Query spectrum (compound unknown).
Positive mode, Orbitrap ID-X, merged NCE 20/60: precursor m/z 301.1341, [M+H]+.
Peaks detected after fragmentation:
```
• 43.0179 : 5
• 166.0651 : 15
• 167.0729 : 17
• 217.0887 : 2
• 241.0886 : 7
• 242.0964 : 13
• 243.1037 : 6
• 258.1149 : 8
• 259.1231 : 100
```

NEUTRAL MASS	300.1263
FRAGMENTS	259.1231 C18H15N2+, 258.1149 C18H14N2+, 242.0964 C18H12N+, 167.0729 C12H9N+, 166.0651 C12H8N+
FORMULA	C20H16N2O
RDBE	14
SMILES	CC(=O)Nc1ccccc1-c1cccc2c1[nH]c1ccccc12
NAME	GeA-69
